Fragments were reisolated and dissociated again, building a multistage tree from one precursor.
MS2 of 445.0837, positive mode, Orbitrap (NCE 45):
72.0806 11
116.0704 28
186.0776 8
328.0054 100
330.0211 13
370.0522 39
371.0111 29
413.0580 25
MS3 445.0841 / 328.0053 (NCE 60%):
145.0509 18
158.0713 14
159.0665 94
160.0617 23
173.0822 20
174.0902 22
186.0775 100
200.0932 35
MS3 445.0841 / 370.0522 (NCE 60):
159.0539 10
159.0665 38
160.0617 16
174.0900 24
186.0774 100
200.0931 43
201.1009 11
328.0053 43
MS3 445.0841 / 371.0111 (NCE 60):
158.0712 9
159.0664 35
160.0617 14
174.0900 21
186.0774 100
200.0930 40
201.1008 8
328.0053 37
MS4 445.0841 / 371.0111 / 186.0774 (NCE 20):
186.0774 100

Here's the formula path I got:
C15H22IN6O2+, minus C5H11NO2 gives C10H11IN5+
C15H22IN6O2+, minus C2H5NO2 gives C13H17IN5+
C15H22IN6O2+, minus C4H10O gives C11H12IN6O+
1. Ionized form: [M+H]+
2. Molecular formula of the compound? C15H21IN6O2
3. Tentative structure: O(C)C(=O)NC(C)CNc1nccc(-c2cn(C(C)C)nc2I)n1
